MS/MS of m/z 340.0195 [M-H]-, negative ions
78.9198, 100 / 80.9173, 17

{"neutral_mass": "341.0263", "formula": "C14H16BrNO4", "diagnostic_ions": "78.9198 = bromide", "smiles": "Cc1c(NC(=O)C2CCCCO2)cc(Br)cc1C(=O)O", "instrument": "Bruker timsTOF Pro 2", "collision_energy": "40 eV", "ccs": "179.7"}
